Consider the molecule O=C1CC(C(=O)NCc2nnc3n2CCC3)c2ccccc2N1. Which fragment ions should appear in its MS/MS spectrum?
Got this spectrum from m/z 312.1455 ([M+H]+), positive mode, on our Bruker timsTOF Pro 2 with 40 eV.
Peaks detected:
<pre>
110.0718 0.64
118.0647 0.03
122.0715 1.00
124.0854 0.04
128.0495 0.31
139.0981 0.87
145.0762 0.10
146.0605 0.62
157.0766 0.12
190.0737 0.06
266.1404 0.10
</pre>
